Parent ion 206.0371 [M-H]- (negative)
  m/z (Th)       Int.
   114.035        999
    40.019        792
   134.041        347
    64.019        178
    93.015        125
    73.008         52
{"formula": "C9H6FN3O2", "smiles": "O=C(O)c1cnnn1-c1cccc(F)c1", "instrument": "Orbitrap ID-X", "collision_energy": "60% (normalized)"}
